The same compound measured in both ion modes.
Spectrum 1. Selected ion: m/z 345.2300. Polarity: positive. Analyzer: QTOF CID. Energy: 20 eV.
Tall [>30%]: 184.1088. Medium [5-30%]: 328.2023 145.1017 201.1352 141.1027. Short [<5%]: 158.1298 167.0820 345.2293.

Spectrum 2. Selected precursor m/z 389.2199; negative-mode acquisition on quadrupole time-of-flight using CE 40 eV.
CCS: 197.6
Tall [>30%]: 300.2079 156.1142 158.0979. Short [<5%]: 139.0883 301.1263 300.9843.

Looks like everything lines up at 344.2227 from 345.2300 as [M+H]+; 344.2217 from 389.2199 as [M+HCOO]- neutral.
Formula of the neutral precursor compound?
C19H28N4O2
Peak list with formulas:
from the [M+H]+ precursor, 328.2023 C19H26N3O2+; 201.1352 C8H17N4O2+; 184.1088 C8H14N3O2+; 145.1017 C11H13+; 141.1027 C7H13N2O+
What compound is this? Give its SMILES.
NC(=O)NCC1CCCN(C(=O)NC2CCCCc3ccccc32)C1
